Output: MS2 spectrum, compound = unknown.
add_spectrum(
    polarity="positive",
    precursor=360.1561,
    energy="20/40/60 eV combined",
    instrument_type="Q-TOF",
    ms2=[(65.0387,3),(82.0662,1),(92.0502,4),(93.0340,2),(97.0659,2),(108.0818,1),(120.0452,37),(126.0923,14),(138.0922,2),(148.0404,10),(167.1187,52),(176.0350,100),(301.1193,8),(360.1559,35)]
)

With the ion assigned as [M+H]+, the free molecule has mass 360.1561 - 1.0073 = 359.1488.
Note: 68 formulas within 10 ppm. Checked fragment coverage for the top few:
C11H21N9O3S 0.0 ppm, 100%
C18H21N3O5 +2.0 ppm, 100%
C16H23F2N3O2S +2.6 ppm, 100%
C12H22N7O4P +4.8 ppm, 100%
Equal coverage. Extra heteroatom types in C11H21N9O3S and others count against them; C18H21N3O5 stands (+2.0 ppm, RDBE 10).
Interpretation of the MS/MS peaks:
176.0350 C9H6NO3+, loss of C9H16N2O2
167.1187 C9H15N2O+, loss of C9H7NO4
148.0404 C8H6NO2+, loss of C10H16N2O3
126.0923 C7H12NO+, loss of C11H10N2O4
120.0452 C7H6NO+, loss of C11H16N2O4
Parts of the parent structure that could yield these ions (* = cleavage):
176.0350 *C(=O)c1cccc2c1oc(=O)n2C
148.0404 *c1cccc2c1oc(=O)n2C
126.0923 *N1CC2COCCC2(*)C1
Compound: CNC(=O)C12CCOCC1CN(C(=O)c1cccc3c1oc(=O)n3C)C2; Formula: C18H21N3O5
